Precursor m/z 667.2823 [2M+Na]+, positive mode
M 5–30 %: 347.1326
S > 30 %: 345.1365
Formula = C15H22N4O2S
Instrument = Bruker timsTOF Pro 2
Collision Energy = 20 eV
Ccs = 243.5
